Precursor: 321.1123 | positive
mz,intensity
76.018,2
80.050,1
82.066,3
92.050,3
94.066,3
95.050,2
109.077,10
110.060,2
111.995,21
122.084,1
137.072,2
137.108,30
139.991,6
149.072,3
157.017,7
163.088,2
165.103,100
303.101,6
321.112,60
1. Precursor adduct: [M+H]+
2. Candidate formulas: C18H18F2OS (+1.2 ppm), C13H22ClN2O3P (-2.0 ppm), C15H17ClN4O2 (+3.2 ppm); 67 CHNOPSFCl formulas within 10 ppm
3. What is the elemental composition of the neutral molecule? C15H17ClN4O2
4. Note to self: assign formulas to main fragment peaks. 157.017 C6H6ClN2O+; 139.991 C6H3ClNO+; 137.108 C8H13N2+; 111.995 C5H3ClN+; 109.077 C6H9N2+
5. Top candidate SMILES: c1(CNC(=O)c2ncccc2Cl)c(CC)c(CC)n[nH]c1=O
6. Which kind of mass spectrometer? Bruker timsTOF Pro 2
7. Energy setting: stepped 20/40/60 eV
8. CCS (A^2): 173.4
